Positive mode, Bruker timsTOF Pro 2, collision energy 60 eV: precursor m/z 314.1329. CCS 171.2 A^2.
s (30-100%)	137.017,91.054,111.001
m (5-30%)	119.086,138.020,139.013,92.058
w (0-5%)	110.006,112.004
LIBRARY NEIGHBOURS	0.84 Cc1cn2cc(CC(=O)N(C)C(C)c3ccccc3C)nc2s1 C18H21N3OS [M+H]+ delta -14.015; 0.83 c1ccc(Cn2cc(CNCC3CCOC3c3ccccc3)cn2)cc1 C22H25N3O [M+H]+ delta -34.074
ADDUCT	[M+H]+
CANDIDATE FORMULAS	C17H19N3OS (+2.4 ppm), C11H19ClF3N5 (-7.9 ppm), C17H16FN3O2 (+9.5 ppm), C10H24N3O4PS (+9.9 ppm); 37 CHNOPSFCl formulas within 10 ppm
FORMULA	C17H19N3OS
SMILES	CC(C)(CC(=O)NCc1cn2ccsc2n1)c1ccccc1
